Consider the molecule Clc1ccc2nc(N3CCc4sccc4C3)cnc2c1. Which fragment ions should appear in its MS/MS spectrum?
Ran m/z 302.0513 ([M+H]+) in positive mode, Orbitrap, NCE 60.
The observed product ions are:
| m/z (Th) | Rel. Int. | Ion |
| ---: | ---: | ---: |
| 44.979 | 6 |  |
| 45.987 | 4 |  |
| 46.995 | 10 |  |
| 61.010 | 6 |  |
| 62.018 | 34 |  |
| 79.021 | 5 |  |
| 79.054 | 5 |  |
| 111.026 | 9 | C6H7S+ |
| 123.026 | 27 | C7H7S+ |
| 155.049 | 4 |  |
| 163.006 | 14 | C8H4ClN2+ |
| 165.021 | 33 | C8H6ClN2+ |
| 192.032 | 100 | C9H7ClN3+ |
